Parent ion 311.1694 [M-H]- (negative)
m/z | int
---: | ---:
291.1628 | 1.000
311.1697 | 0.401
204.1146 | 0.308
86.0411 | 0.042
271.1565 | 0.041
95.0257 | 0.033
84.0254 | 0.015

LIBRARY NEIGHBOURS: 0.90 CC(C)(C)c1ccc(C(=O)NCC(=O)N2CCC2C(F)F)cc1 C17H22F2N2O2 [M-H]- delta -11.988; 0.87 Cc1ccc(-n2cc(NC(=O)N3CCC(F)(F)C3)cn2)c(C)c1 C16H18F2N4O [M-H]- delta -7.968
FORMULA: C15H22F2N4O
FRAGMENTS: 291.1628 C15H20FN4O-; 204.1146 C11H14N3O-; 86.0411 C4H5FN-
SMILES: FC1(F)CCN(C(=O)Nc2cn(C)nc2C2CCCCC2)C1
NAME: N-(3-cyclohexyl-1-methyl-1H-pyrazol-4-yl)-3,3-difluoropyrrolidine-1-carboxamide
INSTRUMENT: Bruker timsTOF Pro 2
COLLISION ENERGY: stepped 20/40/60 eV
CCS: 178.7
